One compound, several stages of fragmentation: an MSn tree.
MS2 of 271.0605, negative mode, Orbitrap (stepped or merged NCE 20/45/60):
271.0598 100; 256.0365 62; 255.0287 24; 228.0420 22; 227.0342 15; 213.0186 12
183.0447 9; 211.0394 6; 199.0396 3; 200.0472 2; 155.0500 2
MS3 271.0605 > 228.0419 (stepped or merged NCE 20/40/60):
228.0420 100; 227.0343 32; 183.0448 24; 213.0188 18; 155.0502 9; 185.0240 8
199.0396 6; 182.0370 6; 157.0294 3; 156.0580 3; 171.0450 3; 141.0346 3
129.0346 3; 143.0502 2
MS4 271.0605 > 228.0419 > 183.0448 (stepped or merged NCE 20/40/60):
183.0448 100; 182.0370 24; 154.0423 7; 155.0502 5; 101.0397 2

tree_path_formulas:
C15H11O5- -(C2H3O)-> C13H8O4- -(CHO2)-> C12H7O2-
ADDUCT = [M-H]-
FORMULA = C15H12O5
NAME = Alternariol monomethyl ether
SMILES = COc1cc(O)c2c(=O)oc3cc(O)cc(C)c3c2c1
